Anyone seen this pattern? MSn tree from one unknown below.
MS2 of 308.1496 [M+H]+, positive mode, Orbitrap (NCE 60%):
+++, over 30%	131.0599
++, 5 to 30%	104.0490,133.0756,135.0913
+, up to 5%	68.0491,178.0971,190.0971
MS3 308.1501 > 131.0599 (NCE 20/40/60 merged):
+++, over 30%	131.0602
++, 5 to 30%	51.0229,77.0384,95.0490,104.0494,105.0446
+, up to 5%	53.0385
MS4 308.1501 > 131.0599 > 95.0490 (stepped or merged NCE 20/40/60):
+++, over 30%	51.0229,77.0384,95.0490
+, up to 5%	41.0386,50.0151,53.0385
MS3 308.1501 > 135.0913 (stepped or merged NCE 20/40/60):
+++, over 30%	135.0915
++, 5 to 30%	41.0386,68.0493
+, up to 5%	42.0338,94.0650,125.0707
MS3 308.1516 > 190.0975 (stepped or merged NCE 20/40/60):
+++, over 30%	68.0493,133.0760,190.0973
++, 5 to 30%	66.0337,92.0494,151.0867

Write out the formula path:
C17H18N5O+ -(C9H11N3O)-> C8H7N2+
C17H18N5O+ -(C9H7N3O)-> C8H11N2+
C17H18N5O+ -(C7H6N2)-> C10H12N3O+
Question: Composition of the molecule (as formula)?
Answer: C17H17N5O
Question: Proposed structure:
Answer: c1cccc2[nH]c(CNC(=O)c3cc(C)nc(C4CC4)n3)nc12
